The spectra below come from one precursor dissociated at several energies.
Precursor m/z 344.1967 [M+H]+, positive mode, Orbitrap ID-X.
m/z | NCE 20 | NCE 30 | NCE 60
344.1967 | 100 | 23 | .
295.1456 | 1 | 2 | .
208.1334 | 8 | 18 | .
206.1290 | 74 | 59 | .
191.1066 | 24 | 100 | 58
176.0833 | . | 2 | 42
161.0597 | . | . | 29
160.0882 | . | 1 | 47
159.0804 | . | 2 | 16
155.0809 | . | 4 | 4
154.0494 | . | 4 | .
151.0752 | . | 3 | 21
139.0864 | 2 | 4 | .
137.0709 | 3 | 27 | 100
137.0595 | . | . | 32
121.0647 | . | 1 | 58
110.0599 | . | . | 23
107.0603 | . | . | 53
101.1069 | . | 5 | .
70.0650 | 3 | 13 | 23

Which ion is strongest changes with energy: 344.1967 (C19H26N3O3+) at the low end, 137.0709 (C7H9N2O+) at the high end.
FRAGMENTS: 208.1334 C12H18NO2+, 206.1290 C11H16N3O+, 191.1066 C12H15O2+, 176.0833 C11H12O2+, 161.0597 C10H9O2+, 160.0882 C11H12O+, 159.0804 C11H11O+, 151.0752 C9H11O2+
FORMULA: C19H25N3O3
SMILES: COc1ccc(C2CCCN2Cc2n[nH]c3c2COCC3)c(OC)c1
